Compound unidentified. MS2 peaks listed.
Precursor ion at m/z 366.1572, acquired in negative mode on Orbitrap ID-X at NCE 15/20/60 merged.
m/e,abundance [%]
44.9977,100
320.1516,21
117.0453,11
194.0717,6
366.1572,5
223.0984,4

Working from [M+HCOO]-: M = 366.1572 - 44.9982 = 321.1590 Da.
Entry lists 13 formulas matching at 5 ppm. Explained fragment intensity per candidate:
C18H19N5O +0.1 ppm, 100%
C10H20F5N5O +0.6 ppm, 92%
C15H20FN5O2 -3.4 ppm, 93%
C13H19F4N5 +4.2 ppm, 93%
C18H19N5O was retained as the molecular formula: +0.1 ppm, RDBE 12, best fragment agreement.
Taking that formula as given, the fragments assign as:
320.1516 C18H18N5O-, loss of formic acid from the adduct (CH2O2)
223.0984 C13H11N4-, loss of C6H9NO3
194.0717 C12H8N3-, loss of C7H12N2O3
117.0453 C7H5N2-, loss of C12H15N3O3
Which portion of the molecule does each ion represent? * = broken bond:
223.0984 *NCc1ccc(-n2cnc3ccccc32)nc1
194.0717 *c1ccc(-n2cnc3ccccc32)nc1
117.0453 *n1cnc2ccccc21
Matched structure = 1-{[6-(1H-1,3-benzodiazol-1-yl)pyridin-3-yl]methyl}-3-cyclobutylurea, C18H19N5O, c1cc(-n2cnc3ccccc32)ncc1CNC(=O)NC1CCC1
